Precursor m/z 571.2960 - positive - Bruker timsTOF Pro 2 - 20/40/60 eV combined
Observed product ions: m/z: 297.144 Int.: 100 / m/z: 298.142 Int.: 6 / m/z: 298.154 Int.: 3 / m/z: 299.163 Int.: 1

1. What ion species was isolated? [2M+Na]+
2. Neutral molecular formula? C13H18N6O
